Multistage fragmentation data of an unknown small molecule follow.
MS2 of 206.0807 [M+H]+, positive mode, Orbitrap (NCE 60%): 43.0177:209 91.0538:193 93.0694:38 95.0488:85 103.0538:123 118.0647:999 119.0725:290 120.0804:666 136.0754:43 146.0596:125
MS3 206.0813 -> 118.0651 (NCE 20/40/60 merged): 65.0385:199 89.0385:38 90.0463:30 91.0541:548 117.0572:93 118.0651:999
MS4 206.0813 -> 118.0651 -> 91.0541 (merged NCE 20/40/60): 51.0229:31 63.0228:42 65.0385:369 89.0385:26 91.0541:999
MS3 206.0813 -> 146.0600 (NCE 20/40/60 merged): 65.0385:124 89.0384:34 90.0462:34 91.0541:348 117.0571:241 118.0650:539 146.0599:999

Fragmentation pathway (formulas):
C11H12NO3+ -(C3H4O3)-> C8H8N+ -(CHN)-> C7H7+
C11H12NO3+ -(C2H4O2)-> C9H8NO+
Neutral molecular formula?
C11H11NO3
SMILES:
CC(=O)N1CCc2cc(C(=O)O)ccc21
